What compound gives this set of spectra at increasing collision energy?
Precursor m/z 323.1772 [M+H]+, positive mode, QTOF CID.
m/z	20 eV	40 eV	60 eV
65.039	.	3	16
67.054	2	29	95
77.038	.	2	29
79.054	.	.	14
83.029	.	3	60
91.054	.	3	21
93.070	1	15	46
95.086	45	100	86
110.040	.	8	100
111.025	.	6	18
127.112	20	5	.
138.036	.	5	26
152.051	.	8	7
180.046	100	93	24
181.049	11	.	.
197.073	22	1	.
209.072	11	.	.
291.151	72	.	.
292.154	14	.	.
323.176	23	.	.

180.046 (C9H7FNO2+) dominates at low energy and 110.040 (C6H5FN+) at high energy.
Q: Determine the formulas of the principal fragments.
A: 291.151 C16H20FN2O2+, 209.072 C10H10FN2O2+, 197.073 C9H10FN2O2+, 180.046 C9H7FNO2+, 138.036 C7H5FNO+, 127.112 C8H15O+, 110.040 C6H5FN+, 95.086 C7H11+
Q: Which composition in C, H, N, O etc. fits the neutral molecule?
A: C17H23FN2O3
Q: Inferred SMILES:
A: COC1(C)CC(NC(=O)c2cc(NC(C)=O)ccc2F)C1(C)C
